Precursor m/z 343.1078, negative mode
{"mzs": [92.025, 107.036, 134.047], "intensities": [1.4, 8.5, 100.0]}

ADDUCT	[M-H]-
CANDIDATE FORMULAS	C16H17ClN6O (-0.5 ppm), C14H21N2O6P (+3.9 ppm), C15H30Cl2S2 (-4.4 ppm); 79 CHNOPSFCl formulas within 10 ppm
FORMULA	C16H17ClN6O
SMILES	CC(NC(=O)CCn1cnc2c(N)ncnc21)c1cccc(Cl)c1
NAME	3-(6-amino-9H-purin-9-yl)-N-[(1R)-1-(3-chlorophenyl)ethyl]propanamide
INSTRUMENT	Bruker timsTOF Pro 2
COLLISION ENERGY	40 eV
CCS	184.6
